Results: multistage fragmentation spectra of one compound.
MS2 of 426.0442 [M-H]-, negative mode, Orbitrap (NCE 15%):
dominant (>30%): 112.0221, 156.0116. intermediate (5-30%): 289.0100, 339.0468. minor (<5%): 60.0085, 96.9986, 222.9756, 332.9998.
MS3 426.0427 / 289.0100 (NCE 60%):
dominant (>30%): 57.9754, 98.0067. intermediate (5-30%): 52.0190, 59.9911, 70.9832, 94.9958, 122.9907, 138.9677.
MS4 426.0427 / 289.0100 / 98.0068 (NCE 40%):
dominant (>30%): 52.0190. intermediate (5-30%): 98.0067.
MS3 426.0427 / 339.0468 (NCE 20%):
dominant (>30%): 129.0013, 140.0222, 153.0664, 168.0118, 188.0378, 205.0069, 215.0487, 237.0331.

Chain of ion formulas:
C16H16N3O7S2-, minus C2HNO3 gives C14H15N2O4S2-
{"formula": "C16H17N3O7S2", "name": "cefoxitin", "smiles": "COC1(NC(=O)Cc2cccs2)C(=O)N2C(C(=O)O)=C(COC(N)=O)CSC21"}
